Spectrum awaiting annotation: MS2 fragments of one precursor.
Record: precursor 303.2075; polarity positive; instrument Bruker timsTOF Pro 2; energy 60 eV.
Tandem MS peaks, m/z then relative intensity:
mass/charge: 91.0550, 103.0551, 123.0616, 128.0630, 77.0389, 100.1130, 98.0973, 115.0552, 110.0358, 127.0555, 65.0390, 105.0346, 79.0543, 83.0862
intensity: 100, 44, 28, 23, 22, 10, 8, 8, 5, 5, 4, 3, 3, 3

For [M+H]+ the neutral molecule weighs 303.2075 - 1.0073 = 302.2002.
Filtering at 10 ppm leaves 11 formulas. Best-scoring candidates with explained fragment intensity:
C11H26N8S +0.4 ppm, 55%
C18H26N2O2 +2.6 ppm, 86%
C13H27ClN6 +5.5 ppm, 10%
C11H23FN8O +7.7 ppm, 78%
C13H24F2N6 -9.4 ppm, 76%
C18H26N2O2 accounts for the largest share of fragment intensity and is selected (+2.6 ppm, RDBE 7).
Main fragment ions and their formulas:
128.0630 C10H8+, loss of C8H19N2O2
127.0555 C10H7+, loss of C8H20N2O2
115.0552 C9H7+, loss of C9H20N2O2
110.0358 C6H6O2+, loss of C12H21N2
103.0551 C8H7+, loss of C10H20N2O2
100.1130 C6H14N+, loss of C12H13NO2
98.0973 C6H12N+, loss of C12H15NO2
91.0550 C7H7+, loss of C11H20N2O2
77.0389 C6H5+, loss of C12H22N2O2; phenyl
Assign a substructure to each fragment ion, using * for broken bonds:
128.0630 *C1CC(*)(c2ccccc2)C1
127.0555 *C1CC(*)(c2ccccc2)C1
100.1130 *N1CCCCCC1
98.0973 *N1CCCCCC1
Spectrum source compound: c1ccccc1C1(CO)CC(NC(=O)N2CCCCCC2)C1, C18H26N2O2.
